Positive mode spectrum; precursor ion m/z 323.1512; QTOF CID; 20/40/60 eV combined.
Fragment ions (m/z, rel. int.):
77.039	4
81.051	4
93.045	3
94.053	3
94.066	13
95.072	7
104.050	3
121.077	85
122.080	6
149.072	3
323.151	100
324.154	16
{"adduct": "[M+H]+", "formula": "C18H18N4O2", "smiles": "O=C(C1CCCc2[nH]ncc21)N1CC(Oc2ccc(C#N)cc2)C1"}
